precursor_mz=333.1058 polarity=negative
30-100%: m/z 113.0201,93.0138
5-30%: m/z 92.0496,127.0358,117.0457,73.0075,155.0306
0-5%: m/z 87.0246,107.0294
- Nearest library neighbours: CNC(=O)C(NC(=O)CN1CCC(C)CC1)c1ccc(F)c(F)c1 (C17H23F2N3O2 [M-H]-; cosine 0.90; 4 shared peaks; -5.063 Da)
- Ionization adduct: [M-H]-
- Monoisotopic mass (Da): 334.1129
- Best-fit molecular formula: C17H16F2N2O3
- State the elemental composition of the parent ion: C17H15F2N2O3-
- Note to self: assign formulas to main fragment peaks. 127.0358 C7H5F2-; 117.0457 C7H5N2-; 113.0201 C6H3F2-; 93.0138 C6H2F-; 92.0496 C6H6N-; 73.0075 C6H-
- In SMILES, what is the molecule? O=C(O)c1cccnc1CN1CCOC(c2ccc(F)c(F)c2)C1
- Any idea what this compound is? 2-{[2-(3,4-difluorophenyl)morpholin-4-yl]methyl}pyridine-3-carboxylic acid
- Which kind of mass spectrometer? Bruker timsTOF Pro 2
- CE: 60 eV
- Collision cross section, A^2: 183.8
